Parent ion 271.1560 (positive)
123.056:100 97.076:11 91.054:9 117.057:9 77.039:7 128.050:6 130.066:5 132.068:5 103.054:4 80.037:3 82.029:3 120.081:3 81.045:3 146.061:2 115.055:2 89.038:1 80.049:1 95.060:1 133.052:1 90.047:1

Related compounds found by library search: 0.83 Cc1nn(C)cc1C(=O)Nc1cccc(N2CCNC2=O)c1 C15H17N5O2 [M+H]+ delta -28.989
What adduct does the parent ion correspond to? [M+H]+
Mass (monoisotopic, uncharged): 270.1481
Which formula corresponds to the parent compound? C15H18N4O
Structure, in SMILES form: O=C(Nc1ccc2c(c1)CNCC2)c1cc(C)nn1C
MS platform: Bruker timsTOF Pro 2
Which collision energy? 60 eV
CCS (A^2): 180.6
